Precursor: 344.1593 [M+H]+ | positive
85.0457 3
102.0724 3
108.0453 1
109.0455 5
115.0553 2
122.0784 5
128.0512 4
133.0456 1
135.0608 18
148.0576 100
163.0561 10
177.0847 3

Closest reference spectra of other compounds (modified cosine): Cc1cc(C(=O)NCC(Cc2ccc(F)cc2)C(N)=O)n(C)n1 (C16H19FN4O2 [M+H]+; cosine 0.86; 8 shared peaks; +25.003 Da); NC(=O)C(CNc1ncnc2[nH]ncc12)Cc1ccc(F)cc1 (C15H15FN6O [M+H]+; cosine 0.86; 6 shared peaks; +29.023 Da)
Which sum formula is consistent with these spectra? C16H20F3N3O2
Assign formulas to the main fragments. 148.0576 C6H8F2NO+; 135.0608 C9H8F+; 128.0512 C6H7FNO+; 122.0784 C5H10F2N+; 85.0457 C5H6F+
Index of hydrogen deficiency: 7
Structure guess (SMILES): NC(=O)C(CNC(=O)N1CCC(F)(F)CC1)Cc1ccc(F)cc1
MS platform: Bruker timsTOF Pro 2
CE: 40 eV
CCS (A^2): 179.1
